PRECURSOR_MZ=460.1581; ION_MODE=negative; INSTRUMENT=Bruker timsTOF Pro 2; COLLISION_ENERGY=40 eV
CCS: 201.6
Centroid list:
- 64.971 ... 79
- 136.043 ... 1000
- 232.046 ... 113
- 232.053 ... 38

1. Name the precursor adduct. [M+HCOO]-
2. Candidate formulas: C18H29N3O4S2 (-0.1 ppm), C13H21F4N7O4 (+1.9 ppm), C17H26ClN5O5 (-5.7 ppm), C19H19F2N7O2 (+7.4 ppm); 135 CHNOPSFCl formulas within 10 ppm
3. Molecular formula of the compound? C18H29N3O4S2
4. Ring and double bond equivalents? 6
5. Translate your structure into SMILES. N1(C(=O)NCCc2ccc(S(=O)(=O)N(CC)CC)s2)CCC2(CCO2)CC1
